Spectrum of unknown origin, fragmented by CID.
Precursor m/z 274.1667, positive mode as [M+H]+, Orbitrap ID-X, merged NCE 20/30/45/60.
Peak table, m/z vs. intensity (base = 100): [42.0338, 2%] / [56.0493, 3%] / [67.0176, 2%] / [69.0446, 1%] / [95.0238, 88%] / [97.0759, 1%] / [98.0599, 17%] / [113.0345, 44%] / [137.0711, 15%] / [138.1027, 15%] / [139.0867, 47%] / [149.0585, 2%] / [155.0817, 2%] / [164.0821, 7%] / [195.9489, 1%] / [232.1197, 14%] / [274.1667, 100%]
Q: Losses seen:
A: C3H6 (propene) to 232.1197
Q: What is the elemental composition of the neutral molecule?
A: C14H19N5O
Q: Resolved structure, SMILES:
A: CCc1cc(NC(=O)c2ccnn2C(C)C)nc(C)n1
